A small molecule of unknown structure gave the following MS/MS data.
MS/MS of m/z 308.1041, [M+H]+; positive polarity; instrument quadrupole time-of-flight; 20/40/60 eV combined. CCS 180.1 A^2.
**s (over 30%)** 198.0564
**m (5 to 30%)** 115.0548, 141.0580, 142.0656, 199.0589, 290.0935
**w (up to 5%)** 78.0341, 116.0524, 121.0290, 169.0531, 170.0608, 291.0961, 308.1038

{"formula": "C17H13N3O3", "rdbe": "13", "groups": "amide; benzene ring; pyridine", "smiles": "O=C(Nc1cnccc1O)c1ccc(Oc2cccnc2)cc1"}
